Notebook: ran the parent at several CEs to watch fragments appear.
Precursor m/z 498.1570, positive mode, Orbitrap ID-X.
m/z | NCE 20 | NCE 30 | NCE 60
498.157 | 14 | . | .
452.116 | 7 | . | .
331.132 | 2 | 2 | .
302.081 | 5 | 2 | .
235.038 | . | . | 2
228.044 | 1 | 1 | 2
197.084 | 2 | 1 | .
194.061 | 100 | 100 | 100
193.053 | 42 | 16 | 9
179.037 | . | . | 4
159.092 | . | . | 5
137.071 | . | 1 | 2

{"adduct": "[M+H]+", "fragments": "193.053 C10H10ClN2+", "formula": "C21H28ClN5O5S", "smiles": "CCCn1cc(C(=O)NCC(=O)OCC)c(S(=O)(=O)N2CCN(c3ccccc3Cl)CC2)n1", "name": "ETHYL 2-[(3-{[4-(2-CHLOROPHENYL)PIPERAZIN-1-YL]SULFONYL}-1-PROPYL-1H-PYRAZOL-4-YL)FORMAMIDO]ACETATE"}
